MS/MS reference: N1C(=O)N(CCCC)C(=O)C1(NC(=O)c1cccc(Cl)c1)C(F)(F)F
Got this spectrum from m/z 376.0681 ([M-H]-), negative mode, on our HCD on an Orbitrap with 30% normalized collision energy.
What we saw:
333.0605 340
256.9920 29
233.9924 273
213.9862 716
171.9959 166
154.0054 999
68.9951 20 <CF3->
41.9980 168 <CNO->
